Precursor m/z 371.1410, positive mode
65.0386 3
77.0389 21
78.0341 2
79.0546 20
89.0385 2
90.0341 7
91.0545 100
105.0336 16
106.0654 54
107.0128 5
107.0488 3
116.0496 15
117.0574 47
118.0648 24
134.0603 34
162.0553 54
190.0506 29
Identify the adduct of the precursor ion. [M+H]+. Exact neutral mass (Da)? 370.1329. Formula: C20H19FN2O4. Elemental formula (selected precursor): C20H20FN2O4+. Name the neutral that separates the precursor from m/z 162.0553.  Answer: C11H12FNO2. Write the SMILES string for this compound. O=C(Nc1cc(F)ccc1OCC1CC1)c1cccc(N2CCOC2=O)c1. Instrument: Bruker timsTOF Pro 2. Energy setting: 60 eV. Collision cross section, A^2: 187.9.
